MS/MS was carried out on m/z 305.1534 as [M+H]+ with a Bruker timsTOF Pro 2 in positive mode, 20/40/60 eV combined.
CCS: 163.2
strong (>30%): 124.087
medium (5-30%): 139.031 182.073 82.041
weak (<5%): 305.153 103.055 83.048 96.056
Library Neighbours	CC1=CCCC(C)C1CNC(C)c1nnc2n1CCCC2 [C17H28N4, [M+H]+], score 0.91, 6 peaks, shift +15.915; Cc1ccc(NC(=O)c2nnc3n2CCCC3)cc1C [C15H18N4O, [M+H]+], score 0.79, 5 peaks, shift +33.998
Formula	C16H21ClN4
Fragments	182.073 C10H13ClN+, 139.031 C8H8Cl+, 124.087 C6H10N3+, 103.055 C8H7+, 82.041 C3H4N3+
Smiles	CC(NCc1ccc(C)c(Cl)c1)c1nnc2n1CCCC2
Name	[(3-chloro-4-methylphenyl)methyl](1-{5H,6H,7H,8H-[1,2,4]triazolo[4,3-a]pyridin-3-yl}ethyl)amine
